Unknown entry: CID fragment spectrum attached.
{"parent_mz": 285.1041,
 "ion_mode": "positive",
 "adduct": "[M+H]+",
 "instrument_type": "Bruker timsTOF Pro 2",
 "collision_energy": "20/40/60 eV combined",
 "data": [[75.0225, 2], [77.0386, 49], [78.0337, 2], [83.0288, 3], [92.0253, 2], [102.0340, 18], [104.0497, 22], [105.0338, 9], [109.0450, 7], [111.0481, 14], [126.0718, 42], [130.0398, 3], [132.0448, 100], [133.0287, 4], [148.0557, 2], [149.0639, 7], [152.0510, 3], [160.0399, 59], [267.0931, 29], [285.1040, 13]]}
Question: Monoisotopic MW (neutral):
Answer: 284.0961
Question: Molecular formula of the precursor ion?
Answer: C16H14FN2O2+
Question: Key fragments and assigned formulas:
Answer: 267.0931 C16H12FN2O+; 160.0399 C9H6NO2+; 132.0448 C8H6NO+; 126.0718 C7H9FN+; 77.0386 C6H5+
Question: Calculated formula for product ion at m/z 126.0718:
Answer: C7H9FN+
Question: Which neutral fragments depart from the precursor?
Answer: H2O (water) to 267.0931
Question: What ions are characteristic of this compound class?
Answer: 109.0450 = fluorobenzyl; 77.0386 = phenyl
Question: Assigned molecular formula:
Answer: C16H13FN2O2
Question: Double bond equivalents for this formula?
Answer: 11
Question: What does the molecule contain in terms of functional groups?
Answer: amide, benzene ring, aryl fluoride
Question: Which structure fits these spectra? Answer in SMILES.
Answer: Cc1ccc(NC(=O)Cc2noc3ccccc23)cc1F
